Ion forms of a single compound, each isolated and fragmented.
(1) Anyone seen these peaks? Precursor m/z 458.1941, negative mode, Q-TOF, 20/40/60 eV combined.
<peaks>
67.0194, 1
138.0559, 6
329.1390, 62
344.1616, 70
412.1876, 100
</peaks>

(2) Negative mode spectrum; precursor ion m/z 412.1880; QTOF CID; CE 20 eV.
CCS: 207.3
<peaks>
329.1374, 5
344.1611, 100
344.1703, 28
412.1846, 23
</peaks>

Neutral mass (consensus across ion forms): 413.1959 from 458.1941 as [M+HCOO]-; 413.1953 from 412.1880 as [M-H]-
Q: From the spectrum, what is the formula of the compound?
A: C22H27N3O5
Q: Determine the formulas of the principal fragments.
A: from the [M-H]- precursor, 344.1611 C18H22N3O4-
Q: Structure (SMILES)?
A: C(=O)(c1ccccc1OCC)N1CCC(NC(=O)CN(C)C(=O)c2ccco2)CC1
